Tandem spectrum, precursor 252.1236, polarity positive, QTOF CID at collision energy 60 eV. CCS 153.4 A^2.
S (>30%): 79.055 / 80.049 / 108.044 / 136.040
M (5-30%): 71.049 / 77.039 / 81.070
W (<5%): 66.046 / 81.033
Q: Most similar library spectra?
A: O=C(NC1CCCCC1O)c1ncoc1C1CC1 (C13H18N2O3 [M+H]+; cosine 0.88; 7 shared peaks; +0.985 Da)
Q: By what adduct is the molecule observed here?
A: [M+H]+
Q: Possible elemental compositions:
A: C13H17NO4 (+2.3 ppm), C10H18FNO5 (-2.3 ppm), C11H14FN5O (-7.6 ppm), C14H18FNS (+7.7 ppm); 9 CHNOPSFCl formulas within 10 ppm
Q: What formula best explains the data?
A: C13H17NO4
Q: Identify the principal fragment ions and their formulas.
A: 136.040 C7H6NO2+, 108.044 C6H6NO+, 81.070 C6H9+, 80.049 C5H6N+, 79.055 C6H7+
Q: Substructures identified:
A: ester; pyridine
Q: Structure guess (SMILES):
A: Cc1ccc(C(=O)OCCC2CCCO2)c(=O)[nH]1
Q: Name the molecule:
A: 2-(oxolan-2-yl)ethyl 6-methyl-2-oxo-1,2-dihydropyridine-3-carboxylate
